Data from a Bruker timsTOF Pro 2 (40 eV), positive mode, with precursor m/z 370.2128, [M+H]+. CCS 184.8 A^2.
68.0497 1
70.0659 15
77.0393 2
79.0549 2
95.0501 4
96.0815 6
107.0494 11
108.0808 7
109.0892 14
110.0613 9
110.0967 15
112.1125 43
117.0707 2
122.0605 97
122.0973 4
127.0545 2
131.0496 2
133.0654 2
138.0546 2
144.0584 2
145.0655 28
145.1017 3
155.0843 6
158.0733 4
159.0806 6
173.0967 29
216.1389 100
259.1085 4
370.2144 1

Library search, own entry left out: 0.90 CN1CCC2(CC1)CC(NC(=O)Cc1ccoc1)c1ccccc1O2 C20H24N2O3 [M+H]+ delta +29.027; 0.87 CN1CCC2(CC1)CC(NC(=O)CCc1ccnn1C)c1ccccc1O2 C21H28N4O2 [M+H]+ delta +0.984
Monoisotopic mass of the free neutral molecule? 369.2052
Determine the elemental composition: C21H27N3O3
Major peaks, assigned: 216.1389 C14H18NO+, 173.0967 C12H13O+, 145.0655 C10H9O+, 122.0605 C7H8NO+, 112.1125 C7H14N+
Determine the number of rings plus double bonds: 10
Moieties: amide, tertiary amine, benzene ring, piperidine
Deduced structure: Cc1noc(C)c1CC(=O)NC1CC2(CCN(C)CC2)Oc2ccccc21
